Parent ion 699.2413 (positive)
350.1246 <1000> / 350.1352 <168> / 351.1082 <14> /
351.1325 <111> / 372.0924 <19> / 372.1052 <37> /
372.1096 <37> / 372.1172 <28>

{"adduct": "[2M+H]+", "formula": "C18H15N5O3", "fragments": "350.1246 C18H16N5O3+", "instrument": "Bruker timsTOF Pro 2", "collision_energy": "20 eV", "ccs": "248.0"}
